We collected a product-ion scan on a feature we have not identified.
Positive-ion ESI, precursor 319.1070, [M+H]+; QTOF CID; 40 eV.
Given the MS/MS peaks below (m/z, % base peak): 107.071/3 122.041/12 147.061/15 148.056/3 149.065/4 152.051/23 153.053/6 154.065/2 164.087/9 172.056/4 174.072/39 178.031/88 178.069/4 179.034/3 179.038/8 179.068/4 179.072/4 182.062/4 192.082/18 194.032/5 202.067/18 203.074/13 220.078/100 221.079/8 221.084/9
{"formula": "C14H14F4N2O2", "smiles": "c1c(C(=O)NCC(F)(F)F)cc(F)c(C)c1NC(=O)C1CC1"}
